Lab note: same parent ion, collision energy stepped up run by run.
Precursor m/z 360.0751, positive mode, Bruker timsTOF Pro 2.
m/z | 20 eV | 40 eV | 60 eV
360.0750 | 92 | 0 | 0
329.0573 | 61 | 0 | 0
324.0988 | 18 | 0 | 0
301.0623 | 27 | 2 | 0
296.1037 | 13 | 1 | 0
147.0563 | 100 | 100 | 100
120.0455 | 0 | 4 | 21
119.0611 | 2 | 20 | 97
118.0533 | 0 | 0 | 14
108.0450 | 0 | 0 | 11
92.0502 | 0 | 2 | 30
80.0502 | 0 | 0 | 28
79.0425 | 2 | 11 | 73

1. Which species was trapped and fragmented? [M+H]+
2. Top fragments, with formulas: 329.0573 C16H12ClN3O3+; 324.0988 C17H14N3O4+; 296.1037 C16H14N3O3+; 120.0455 C7H6NO+; 119.0611 C7H7N2+; 118.0533 C7H6N2+; 80.0502 C5H6N+; 79.0425 C5H5N+
3. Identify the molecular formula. C17H14ClN3O4
4. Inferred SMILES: c1c(OC)c(Cl)cc(NC(=O)c2cc(-c3ccncc3)on2)c1OC
